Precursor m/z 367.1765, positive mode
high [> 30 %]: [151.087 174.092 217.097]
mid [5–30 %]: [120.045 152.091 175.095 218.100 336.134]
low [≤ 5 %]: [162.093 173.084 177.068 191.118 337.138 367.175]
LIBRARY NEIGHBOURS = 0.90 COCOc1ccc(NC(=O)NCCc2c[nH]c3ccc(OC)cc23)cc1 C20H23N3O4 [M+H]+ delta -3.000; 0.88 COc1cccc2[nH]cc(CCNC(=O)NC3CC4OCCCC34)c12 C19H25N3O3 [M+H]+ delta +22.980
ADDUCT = [M+H]+
FORMULA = C20H22N4O3
FRAGMENTS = 336.134 C19H18N3O3+, 217.097 C12H13N2O2+, 174.092 C11H12NO+, 151.087 C8H11N2O+, 120.045 C7H6NO+
SMILES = CNC(=O)c1ccc(NC(=O)NCCc2c[nH]c3ccc(OC)cc23)cc1
NAME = 4-({[2-(5-methoxy-1H-indol-3-yl)ethyl]carbamoyl}amino)-N-methylbenzamide
INSTRUMENT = Bruker timsTOF Pro 2
COLLISION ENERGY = 20 eV
CCS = 182.9
